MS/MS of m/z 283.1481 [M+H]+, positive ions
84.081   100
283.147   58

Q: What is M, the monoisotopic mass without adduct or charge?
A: 282.1402
Q: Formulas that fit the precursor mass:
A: C14H22N2O2S (+2.2 ppm), C9H23ClN6S (+5.2 ppm), C11H20F2N2O4 (+6.1 ppm), C10H22N2O7 (-6.7 ppm); 21 CHNOPSFCl formulas within 10 ppm
Q: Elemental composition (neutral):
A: C14H22N2O2S
Q: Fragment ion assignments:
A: 84.081 C5H10N+
Q: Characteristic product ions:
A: 84.081 = tetrahydropyridinium (piperidine type)
Q: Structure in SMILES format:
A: C1CNCC(NCc2ccc(CS(C)(=O)=O)cc2)C1
Q: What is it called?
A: N-{[4-(methanesulfonylmethyl)phenyl]methyl}piperidin-3-amine
Q: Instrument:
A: Bruker timsTOF Pro 2
Q: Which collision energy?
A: 20 eV
Q: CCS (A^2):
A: 158.1
